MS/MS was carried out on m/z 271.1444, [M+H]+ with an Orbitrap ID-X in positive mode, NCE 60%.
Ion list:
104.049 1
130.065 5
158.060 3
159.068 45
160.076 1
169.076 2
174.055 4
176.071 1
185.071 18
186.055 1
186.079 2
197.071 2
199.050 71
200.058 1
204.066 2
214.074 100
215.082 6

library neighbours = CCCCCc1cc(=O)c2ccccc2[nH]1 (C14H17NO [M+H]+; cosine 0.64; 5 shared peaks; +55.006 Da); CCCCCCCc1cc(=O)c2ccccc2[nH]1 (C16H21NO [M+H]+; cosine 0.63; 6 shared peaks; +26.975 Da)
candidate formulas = C8H20ClFN6O (0.0 ppm), C16H18N2O2 (+1.1 ppm), C10H24Cl2N4 (-2.5 ppm), C13H19FN2O3 (-3.1 ppm); 10 CHNOPSFCl formulas within 5 ppm
formula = C16H18N2O2
class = Pyrroloquinolines
np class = Alkaloids / Anthranilic acid alkaloids / Acridone alkaloids
groups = lactam; benzene ring; pyridine
name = Quinolactacin A
smiles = CCC(C)C1NC(=O)c2c1n(C)c1ccccc1c2=O
main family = Trichocomaceae
